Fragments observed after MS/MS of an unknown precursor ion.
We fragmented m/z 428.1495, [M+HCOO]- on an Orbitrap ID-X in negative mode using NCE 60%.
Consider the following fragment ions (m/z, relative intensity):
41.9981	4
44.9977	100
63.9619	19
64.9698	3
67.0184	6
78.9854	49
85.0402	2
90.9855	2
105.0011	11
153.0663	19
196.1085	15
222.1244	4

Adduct [M+HCOO]- -> M = 428.1495 - 44.9982 = 383.1513 Da
Formula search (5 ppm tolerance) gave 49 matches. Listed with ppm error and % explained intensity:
C17H25N3O5S -0.5 ppm, 100%
C13H21F4N7S -0.6 ppm, 100%
C10H25N9O3S2 -2.3 ppm, 100%
C18H21N7OS -4.0 ppm, 100%
Coverage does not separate C17H25N3O5S from C13H21F4N7S; the formula is C17H25N3O5S (-0.5 ppm, RDBE 7).
Annotated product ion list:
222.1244 C11H16N3O2-, loss of C7H10O5S
196.1085 C9H14N3O2-, loss of C9H12O5S
153.0663 C7H9N2O2-, loss of C11H17NO5S
105.0011 C3H5O2S-, loss of C15H21N3O5
78.9854 CH3O2S-, loss of C17H23N3O5
67.0184 C4H3O-, loss of C14H23N3O6S
63.9619 O2S-, loss of C18H26N3O5
41.9981 CNO-, loss of C17H26N2O6S; cyanate
Structural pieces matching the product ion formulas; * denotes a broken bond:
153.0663 *NC(=O)C1CCCCN1C(*)=O
67.0184 *c1ccco1
Solution: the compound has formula C17H25N3O5S and SMILES O=C(NCCN1CCS(=O)(=O)CC1)C1CCCCN1C(=O)c1ccco1.
